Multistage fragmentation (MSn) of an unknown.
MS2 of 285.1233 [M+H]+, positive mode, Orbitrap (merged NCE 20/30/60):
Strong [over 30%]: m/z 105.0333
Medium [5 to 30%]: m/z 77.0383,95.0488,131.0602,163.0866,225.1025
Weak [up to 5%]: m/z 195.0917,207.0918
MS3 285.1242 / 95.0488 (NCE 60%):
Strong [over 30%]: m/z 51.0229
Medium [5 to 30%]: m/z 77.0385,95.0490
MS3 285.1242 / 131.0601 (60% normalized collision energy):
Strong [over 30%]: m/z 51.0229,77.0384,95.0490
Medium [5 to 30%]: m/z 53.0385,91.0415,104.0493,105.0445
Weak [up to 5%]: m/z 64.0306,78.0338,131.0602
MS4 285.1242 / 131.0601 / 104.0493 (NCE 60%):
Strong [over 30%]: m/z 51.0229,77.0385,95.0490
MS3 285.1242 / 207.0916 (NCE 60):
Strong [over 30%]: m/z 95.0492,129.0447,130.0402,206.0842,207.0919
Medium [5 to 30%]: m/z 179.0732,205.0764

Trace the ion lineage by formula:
C16H17N2O3+, minus C8H10O3 gives C8H7N2+, minus CHN gives C7H6N+
C16H17N2O3+, minus C2H6O3 gives C14H11N2+
{"formula": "C16H16N2O3", "smiles": "COCC(=O)Nc1ccccc1NC(=O)c1ccccc1", "name": "N-[2-(2-methoxyacetamido)phenyl]benzamide"}
